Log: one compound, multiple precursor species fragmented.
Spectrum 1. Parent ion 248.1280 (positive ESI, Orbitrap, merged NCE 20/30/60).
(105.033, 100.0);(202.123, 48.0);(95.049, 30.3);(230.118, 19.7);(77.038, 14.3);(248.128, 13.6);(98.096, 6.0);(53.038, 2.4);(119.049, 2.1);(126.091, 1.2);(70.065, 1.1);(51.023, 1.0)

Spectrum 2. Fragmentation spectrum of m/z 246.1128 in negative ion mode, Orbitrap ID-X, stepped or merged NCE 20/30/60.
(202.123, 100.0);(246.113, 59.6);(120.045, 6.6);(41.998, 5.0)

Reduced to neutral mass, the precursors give 247.1207 from 248.1280 as [M+H]+, 247.1201 from 246.1128 as [M-H]-.
1. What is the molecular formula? C14H17NO3
2. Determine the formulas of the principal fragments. from the [M+H]+ precursor, 230.118 C14H16NO2+, 202.123 C13H16NO+, 105.033 C7H5O+, 95.049 C6H7O+, 77.038 C6H5+
3. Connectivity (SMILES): c1ccccc1C(=O)N1CCCC(C)(C(=O)O)C1
4. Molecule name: 1-benzoyl-3-methylpiperidine-3-carboxylic acid
